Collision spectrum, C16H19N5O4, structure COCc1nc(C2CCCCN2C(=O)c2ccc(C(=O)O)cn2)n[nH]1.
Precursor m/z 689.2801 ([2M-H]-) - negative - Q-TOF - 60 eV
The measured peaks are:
peak_mz:
121.0405,178.0986,300.1466
Abundance:
13,51,100
label:
C6H5N2O-,C9H12N3O-,C15H18N5O2-
Ion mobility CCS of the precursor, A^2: 271.8
